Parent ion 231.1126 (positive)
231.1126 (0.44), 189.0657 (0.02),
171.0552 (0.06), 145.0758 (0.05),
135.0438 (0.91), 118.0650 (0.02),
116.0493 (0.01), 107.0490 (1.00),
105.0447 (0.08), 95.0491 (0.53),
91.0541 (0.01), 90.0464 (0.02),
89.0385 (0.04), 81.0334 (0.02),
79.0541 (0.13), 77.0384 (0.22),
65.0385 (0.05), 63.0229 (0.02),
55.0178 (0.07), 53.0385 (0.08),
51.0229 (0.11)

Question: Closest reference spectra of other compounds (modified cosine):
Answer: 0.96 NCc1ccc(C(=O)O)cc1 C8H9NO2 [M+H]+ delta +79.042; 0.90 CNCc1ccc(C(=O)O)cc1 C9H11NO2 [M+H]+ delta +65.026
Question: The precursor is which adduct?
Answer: [M+H]+
Question: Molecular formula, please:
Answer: C13H14N2O2
Question: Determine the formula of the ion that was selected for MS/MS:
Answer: C13H15N2O2+
Question: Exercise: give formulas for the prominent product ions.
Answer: 135.0438 C8H7O2+, 107.0490 C7H7O+, 95.0491 C6H7O+, 79.0541 C6H7+, 77.0384 C6H5+
Question: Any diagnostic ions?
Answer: 77.0384 = phenyl
Question: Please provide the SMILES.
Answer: Cc1cc(C)n(Cc2ccc(C(=O)O)cc2)n1
Question: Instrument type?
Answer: Orbitrap ID-X, MSn scans merged into one pseudo-MS2
Question: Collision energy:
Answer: stepped or merged NCE 20/30/40/45/60
